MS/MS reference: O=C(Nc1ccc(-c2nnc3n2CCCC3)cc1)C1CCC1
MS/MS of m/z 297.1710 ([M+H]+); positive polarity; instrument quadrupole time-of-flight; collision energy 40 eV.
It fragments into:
above 30% of base peak: 269.140 [C15H17N4O+]
5-30%: 173.071; 215.129 [C12H15N4+]; 216.113; 297.171 [C17H21N4O+]
below 5%: 227.092 [C12H11N4O+]; 228.100 [C12H12N4O+]
